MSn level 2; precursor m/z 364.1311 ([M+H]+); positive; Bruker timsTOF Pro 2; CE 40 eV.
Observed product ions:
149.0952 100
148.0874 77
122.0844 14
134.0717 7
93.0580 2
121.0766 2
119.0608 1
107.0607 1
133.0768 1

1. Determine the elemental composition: C15H20F3N3O2S
2. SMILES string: C1CC(S(=O)(=O)N2CCN(C)c3ccncc32)CCC1C(F)(F)F
